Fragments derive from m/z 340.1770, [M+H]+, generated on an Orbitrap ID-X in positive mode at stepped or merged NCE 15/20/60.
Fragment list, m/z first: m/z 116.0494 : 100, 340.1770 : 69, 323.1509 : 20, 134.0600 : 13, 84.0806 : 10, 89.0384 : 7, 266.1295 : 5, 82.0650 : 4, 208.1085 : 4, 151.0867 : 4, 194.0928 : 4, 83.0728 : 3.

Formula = C18H21N5O2
Fragments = 323.1509 C18H19N4O2+; 266.1295 C16H16N3O+; 208.1085 C10H14N3O2+; 194.0928 C9H12N3O2+; 116.0494 C8H6N+; 89.0384 C7H5+; 84.0806 C5H10N+; 82.0650 C5H8N+
Diagnostic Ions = 84.0806 = tetrahydropyridinium (piperidine type)
Class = Benzenoids > Benzene and substituted derivatives > Benzonitriles
Groups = primary amine, nitrile, benzene ring, piperidine, pyrimidine
Smiles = Cn1c(=O)cc(N2CCCC(N)C2)n(Cc2ccccc2C#N)c1=O
Name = Alogliptin
